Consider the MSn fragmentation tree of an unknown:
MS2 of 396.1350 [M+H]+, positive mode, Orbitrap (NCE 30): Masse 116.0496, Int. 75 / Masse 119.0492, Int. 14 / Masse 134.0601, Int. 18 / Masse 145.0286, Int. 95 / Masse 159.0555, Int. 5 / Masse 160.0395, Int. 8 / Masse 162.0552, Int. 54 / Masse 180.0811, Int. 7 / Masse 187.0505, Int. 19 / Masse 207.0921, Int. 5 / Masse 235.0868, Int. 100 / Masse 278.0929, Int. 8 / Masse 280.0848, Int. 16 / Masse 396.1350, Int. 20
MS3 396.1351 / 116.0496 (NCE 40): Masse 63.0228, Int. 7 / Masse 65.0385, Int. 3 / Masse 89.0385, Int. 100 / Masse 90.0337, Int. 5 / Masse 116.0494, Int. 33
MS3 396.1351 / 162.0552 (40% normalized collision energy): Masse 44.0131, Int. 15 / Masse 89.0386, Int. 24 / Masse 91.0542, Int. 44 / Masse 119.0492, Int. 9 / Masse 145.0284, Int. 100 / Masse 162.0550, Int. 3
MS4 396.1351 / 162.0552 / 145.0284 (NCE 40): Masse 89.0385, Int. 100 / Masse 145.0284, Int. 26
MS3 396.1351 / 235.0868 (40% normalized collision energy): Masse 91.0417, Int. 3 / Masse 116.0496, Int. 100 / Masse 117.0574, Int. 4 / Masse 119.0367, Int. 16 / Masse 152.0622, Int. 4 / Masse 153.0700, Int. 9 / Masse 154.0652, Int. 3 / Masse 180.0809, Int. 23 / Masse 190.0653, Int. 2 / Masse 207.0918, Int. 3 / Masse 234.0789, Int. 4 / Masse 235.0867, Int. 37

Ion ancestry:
C24H18N3O3+, minus C16H12N2O3 gives C8H6N+
C24H18N3O3+, minus C15H10N2O gives C9H8NO2+, minus H3N gives C9H5O2+
C24H18N3O3+, minus C9H7NO2 gives C15H11N2O+
1. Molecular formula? C24H17N3O3
2. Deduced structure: N#Cc1ccccc1COc1ccc(C=NNC(=O)c2cc3ccccc3o2)cc1
